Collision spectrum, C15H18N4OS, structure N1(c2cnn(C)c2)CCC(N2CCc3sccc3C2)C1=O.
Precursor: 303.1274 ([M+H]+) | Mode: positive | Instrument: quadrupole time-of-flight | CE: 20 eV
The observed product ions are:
193.1092 : 999 (C9H13N4O+) | 303.1279 : 282 (C15H19N4OS+) |
123.0272 : 118 (C7H7S+) | 164.0828 : 79 (C8H10N3O+) |
165.1143 : 50 (C8H13N4+) | 166.0690 : 27 (C9H12NS+)
CCS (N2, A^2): 173.0
